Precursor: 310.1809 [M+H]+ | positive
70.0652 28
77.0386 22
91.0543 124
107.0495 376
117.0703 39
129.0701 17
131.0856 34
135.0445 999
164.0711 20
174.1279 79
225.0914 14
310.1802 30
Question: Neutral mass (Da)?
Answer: 309.1729
Question: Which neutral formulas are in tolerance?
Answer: C20H23NO2 (+2.4 ppm), C12H27N3O4S (+4.5 ppm), C12H28ClN5S (-5.7 ppm), C15H23F4NO (+6.6 ppm), C15H21F2N5 (-9.3 ppm); 20 CHNOPSFCl formulas within 10 ppm
Question: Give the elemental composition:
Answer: C20H23NO2
Question: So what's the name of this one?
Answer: 4-{[2-(2-phenylethyl)pyrrolidin-1-yl]methyl}benzoic acid
Question: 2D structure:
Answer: O=C(O)c1ccc(CN2CCCC2CCc2ccccc2)cc1
Question: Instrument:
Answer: Bruker timsTOF Pro 2
Question: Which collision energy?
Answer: 40 eV
Question: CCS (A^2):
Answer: 173.3
